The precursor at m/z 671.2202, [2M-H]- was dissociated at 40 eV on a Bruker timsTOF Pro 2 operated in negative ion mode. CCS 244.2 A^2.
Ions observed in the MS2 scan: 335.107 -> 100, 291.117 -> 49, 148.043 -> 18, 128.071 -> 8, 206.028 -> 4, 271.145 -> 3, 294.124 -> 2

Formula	C16H20N2O4S
Smiles	Cc1cc(C#N)cc(C)c1CS(=O)(=O)N1CCCC(C(=O)O)C1
